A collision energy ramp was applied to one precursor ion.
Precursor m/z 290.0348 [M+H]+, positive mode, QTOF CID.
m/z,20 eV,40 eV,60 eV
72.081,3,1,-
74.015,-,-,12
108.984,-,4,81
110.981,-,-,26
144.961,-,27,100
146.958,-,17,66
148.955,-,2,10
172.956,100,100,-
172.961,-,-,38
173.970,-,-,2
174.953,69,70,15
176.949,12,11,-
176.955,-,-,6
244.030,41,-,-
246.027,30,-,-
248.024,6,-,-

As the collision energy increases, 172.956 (C7H3Cl2O+) gives way to 144.961 (C6H3Cl2+) as the dominant ion.
1. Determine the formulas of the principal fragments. 244.030 C11H12Cl2NO+, 172.956 C7H3Cl2O+, 144.961 C6H3Cl2+, 108.984 C6H2Cl+, 74.015 C6H2+
2. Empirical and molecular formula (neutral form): C12H13Cl2NO3
3. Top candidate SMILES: CC(C)C(NC(=O)c1ccc(Cl)cc1Cl)C(=O)O
4. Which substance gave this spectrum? (2S)-2-[(2,4-dichlorophenyl)formamido]-3-methylbutanoic acid
